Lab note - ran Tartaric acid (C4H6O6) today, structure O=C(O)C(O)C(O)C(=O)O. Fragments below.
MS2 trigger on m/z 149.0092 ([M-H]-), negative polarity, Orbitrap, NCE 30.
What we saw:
abundant: [59.0133,72.9925,87.0081]
less abundant: [41.0028,43.0184,44.9977,75.0081,103.0031,105.0188,149.0083]
